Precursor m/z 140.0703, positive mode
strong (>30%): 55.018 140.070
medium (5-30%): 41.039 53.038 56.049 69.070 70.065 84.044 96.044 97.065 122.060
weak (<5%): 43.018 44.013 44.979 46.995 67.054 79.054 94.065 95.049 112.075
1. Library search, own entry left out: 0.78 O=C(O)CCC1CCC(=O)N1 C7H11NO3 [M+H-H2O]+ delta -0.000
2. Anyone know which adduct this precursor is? [M+H]+
3. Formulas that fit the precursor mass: C7H9NO2 (-2.2 ppm)
4. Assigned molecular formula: C7H9NO2
5. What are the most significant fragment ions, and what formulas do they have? 122.060 C7H8NO+; 97.065 C6H9O+; 96.044 C5H6NO+; 84.044 C4H6NO+; 69.070 C5H9+; 55.018 C3H3O+; 53.038 C4H5+; 41.039 C3H5+
6. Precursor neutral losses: H2O (water) to 122.060; CHNO (isocyanic acid) to 97.065
7. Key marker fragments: 70.065 = pyrrolinium (proline/pyrrolidine immonium)
8. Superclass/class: Pyrrolizidines / Pyrrolizidinones
9. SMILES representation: O=C1CCC2CCC(=O)N12
10. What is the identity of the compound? Rolziracetam
11. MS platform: Orbitrap ID-X, MSn scans merged into one pseudo-MS2
12. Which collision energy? merged NCE 20/30/40/60
